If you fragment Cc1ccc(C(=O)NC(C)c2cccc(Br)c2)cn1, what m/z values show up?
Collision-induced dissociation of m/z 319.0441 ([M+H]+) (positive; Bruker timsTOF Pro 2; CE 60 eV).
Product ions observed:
strong (>30%): 94.065 92.050 137.071
medium (5-30%): 78.034 104.062 110.060 120.045 77.039
weak (<5%): 107.049 119.061 103.055 65.040 67.055 122.061
